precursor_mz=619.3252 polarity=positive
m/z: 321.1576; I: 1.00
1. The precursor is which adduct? [2M+Na]+
2. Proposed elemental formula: C18H22N2O2
3. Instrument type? Bruker timsTOF Pro 2
4. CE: 20 eV
5. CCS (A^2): 260.8
